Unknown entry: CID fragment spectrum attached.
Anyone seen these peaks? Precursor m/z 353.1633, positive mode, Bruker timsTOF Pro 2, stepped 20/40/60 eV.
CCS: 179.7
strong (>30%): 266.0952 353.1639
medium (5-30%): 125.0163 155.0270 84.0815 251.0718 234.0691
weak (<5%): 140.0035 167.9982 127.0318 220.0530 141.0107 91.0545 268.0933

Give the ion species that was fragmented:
[M+H]+
Monoisotopic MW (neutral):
352.1554
Interpreted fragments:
266.0952 C14H17ClNO2+, 234.0691 C13H13ClNO+, 155.0270 C8H8ClO+, 125.0163 C7H6Cl+, 84.0815 C5H10N+
Molecular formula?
C18H25ClN2O3
What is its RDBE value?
7
Which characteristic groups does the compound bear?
amide, methoxy, tertiary amine, benzene ring, morpholine, pyrrolidine, aryl chloride
Predicted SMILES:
O=C(Cc1cc(Cl)ccc1OC)N1CCCC1CN1CCOCC1
